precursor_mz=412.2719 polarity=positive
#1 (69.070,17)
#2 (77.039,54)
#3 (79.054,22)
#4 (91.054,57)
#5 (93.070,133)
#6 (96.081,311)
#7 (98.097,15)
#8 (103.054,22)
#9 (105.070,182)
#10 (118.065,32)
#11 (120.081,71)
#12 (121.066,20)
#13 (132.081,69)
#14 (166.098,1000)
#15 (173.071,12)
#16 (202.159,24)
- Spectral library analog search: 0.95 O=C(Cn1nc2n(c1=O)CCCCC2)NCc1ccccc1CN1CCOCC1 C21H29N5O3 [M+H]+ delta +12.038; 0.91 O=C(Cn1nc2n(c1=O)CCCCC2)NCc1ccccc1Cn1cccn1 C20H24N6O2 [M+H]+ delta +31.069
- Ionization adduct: [M+H]+
- Exact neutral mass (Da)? 411.2634
- Which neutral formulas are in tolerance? C19H41NO6S (-2.0 ppm), C23H33N5O2 (+2.9 ppm), C20H39F2NO3S (+6.7 ppm), C15H32F3N9O (-8.7 ppm); 39 CHNOPSFCl formulas within 10 ppm
- What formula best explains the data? C23H33N5O2
- What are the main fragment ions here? 166.098 C8H12N3O+; 120.081 C8H10N+; 105.070 C8H9+; 96.081 C6H10N+; 93.070 C7H9+
- Tentative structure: CC1CCCN(Cc2ccccc2CNC(=O)Cn2nc3n(c2=O)CCCCC3)C1
- Instrument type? Bruker timsTOF Pro 2
- Collision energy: 60 eV
- CCS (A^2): 200.8
